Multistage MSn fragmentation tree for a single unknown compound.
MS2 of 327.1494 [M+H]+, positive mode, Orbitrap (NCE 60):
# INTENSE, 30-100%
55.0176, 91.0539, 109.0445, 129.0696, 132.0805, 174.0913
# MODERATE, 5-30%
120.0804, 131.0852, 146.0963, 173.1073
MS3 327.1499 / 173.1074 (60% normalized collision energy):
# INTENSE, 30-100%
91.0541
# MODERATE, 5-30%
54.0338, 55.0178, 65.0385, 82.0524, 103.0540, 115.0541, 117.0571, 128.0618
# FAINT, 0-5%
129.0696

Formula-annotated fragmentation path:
C19H20FN2O2+, minus C8H7FO2 gives C11H13N2+
Formula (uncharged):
C19H19FN2O2
Propose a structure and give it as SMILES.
C1CC(NC(=O)Cc2cccc(F)c2)C(c2ccccc2)NC1=O
